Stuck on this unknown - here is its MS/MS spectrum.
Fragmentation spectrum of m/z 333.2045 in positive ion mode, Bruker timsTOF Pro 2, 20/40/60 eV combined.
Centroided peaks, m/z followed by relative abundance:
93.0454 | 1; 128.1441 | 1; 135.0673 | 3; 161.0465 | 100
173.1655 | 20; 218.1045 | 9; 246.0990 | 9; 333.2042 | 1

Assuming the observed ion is [M+H]+, M is 333.2045 - 1.0073 = 332.1972 Da.
Mass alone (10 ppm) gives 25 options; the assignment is C16H24N6O2, error +3.5 ppm, RDBE 8.
Product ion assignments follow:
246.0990 C11H12N5O2+, loss of C5H13N
218.1045 C10H12N5O+, loss of C6H13NO
173.1655 C9H21N2O+, loss of C7H4N4O
161.0465 C7H5N4O+, loss of C9H20N2O
Candidate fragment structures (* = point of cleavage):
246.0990 *C(=O)C(C)(C)NC(=O)Nc1nc2ccccn2n1
218.1045 *C(C)(C)NC(=O)Nc1nc2ccccn2n1
173.1655 *NC(C)(C)C(=O)NCC(C)(C)C
161.0465 *C(=O)Nc1nc2ccccn2n1
Compound: N-(2,2-dimethylpropyl)-2-methyl-2-[({[1,2,4]triazolo[1,5-a]pyridin-2-yl}carbamoyl)amino]propanamide. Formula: C16H24N6O2. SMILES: c1cccc2nc(NC(=O)NC(C)(C)C(=O)NCC(C)(C)C)nn12.
